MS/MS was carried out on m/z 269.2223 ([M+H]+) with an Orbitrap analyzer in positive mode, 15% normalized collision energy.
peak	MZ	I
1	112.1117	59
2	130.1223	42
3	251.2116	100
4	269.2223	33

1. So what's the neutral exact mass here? 268.2151
2. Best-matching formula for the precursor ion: C15H29N2O2+
3. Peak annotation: 251.2116 C15H27N2O+; 130.1223 C7H16NO+; 112.1117 C7H14N+
4. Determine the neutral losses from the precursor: H2O (water) to 251.2116
5. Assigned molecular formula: C15H28N2O2
6. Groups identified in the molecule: alcohol, urea
7. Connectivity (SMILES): CN(CC1(O)CCCC1)C(=O)NC1CCCCCC1
